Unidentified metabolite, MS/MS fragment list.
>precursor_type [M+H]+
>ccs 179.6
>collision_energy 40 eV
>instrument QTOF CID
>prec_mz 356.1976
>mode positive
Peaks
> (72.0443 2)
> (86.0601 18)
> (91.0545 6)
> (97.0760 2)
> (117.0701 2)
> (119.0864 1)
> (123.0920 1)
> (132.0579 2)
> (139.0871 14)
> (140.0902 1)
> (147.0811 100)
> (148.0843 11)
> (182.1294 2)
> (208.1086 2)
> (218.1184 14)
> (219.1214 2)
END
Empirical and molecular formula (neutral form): C20H25N3O3
Annotation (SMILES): COc1ccc2c(c1)C(C(=O)N1CCOCC1c1c(C)n[nH]c1C)CC2
Identified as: 3-(3,5-dimethyl-1H-pyrazol-4-yl)-4-(6-methoxy-2,3-dihydro-1H-indene-1-carbonyl)morpholine
